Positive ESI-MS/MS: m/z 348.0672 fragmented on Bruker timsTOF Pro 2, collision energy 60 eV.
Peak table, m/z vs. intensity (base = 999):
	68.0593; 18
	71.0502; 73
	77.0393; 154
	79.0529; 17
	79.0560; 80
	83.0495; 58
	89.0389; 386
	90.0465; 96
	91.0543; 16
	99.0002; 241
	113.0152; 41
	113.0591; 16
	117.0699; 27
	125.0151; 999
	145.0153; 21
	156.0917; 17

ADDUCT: [M+H]+
NEUTRAL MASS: 347.0594
FORMULA: C14H18ClNO5S
PRECURSOR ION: C14H19ClNO5S+
FRAGMENTS: 125.0151 C7H6Cl+, 90.0465 C7H6+, 89.0389 C7H5+, 77.0393 C6H5+, 71.0502 C4H7O+
SMILES: Cc1ccc(S(=O)(=O)NC2(CC(=O)O)CCOCC2)c(Cl)c1
